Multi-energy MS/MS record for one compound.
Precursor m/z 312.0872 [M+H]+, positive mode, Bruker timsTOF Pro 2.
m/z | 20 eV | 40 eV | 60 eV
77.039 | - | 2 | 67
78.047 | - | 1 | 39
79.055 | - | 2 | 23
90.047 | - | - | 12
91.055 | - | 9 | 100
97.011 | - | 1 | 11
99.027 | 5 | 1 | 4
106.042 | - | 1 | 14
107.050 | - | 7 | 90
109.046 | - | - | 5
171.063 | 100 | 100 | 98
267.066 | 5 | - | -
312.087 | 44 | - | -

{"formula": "C15H15F2NO2S", "name": "N-{[3-(2,2-difluoroethoxy)phenyl]methyl}-2-(thiophen-2-yl)acetamide", "smiles": "FC(F)COc1cccc(CNC(=O)Cc2cccs2)c1"}
